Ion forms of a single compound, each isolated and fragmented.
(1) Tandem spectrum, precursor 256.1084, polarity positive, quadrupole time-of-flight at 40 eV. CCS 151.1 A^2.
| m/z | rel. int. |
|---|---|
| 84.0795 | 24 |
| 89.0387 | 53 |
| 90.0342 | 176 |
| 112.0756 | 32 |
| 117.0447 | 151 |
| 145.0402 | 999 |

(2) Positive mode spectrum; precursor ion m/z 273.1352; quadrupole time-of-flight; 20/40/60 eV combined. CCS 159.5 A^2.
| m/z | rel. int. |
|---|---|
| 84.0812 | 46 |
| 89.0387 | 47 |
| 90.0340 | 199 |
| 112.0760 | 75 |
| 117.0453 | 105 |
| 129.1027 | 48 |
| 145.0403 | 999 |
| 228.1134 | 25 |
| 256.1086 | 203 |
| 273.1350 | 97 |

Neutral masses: 272.1277 from 256.1084 as [M+H-NH3]+, 272.1279 from 273.1352 as [M+H]+.
formula	C14H16N4O2
fragments	from the [M+H-NH3]+ precursor, 145.0402 C8H5N2O+; 117.0447 C7H5N2+; 112.0756 C6H10NO+; 90.0342 C6H4N+
name	1-(1H-indazole-3-carbonyl)piperidine-3-carboxamide
smiles	NC(=O)C1CCCN(C(=O)c2n[nH]c3ccccc23)C1
